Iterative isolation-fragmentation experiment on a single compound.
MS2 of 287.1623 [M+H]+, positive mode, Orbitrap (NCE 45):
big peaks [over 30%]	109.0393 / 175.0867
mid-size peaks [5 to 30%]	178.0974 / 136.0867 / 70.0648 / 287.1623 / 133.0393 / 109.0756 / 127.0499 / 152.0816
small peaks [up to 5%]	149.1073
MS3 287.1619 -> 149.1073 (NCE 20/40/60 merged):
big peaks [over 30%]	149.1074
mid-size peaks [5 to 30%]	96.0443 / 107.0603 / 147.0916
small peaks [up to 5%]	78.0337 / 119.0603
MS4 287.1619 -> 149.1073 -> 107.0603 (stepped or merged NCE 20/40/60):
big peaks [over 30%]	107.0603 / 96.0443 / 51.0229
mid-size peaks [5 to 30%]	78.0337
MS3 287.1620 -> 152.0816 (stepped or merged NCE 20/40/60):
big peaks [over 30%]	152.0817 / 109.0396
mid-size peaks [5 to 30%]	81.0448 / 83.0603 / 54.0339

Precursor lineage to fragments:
C14H19N6O+ -(C5H6N4O)-> C9H13N2+ -(C3H6)-> C6H7N2+
1. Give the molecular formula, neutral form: C14H18N6O
2. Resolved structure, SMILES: Cn1ncc(CNC(=O)c2ccc(N3CCCC3)nc2)n1
